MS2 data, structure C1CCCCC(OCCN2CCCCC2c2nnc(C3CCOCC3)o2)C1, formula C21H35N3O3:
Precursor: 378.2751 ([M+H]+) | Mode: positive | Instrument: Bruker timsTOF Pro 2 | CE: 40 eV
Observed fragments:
112.1129 18
128.1077 9
224.2020 100
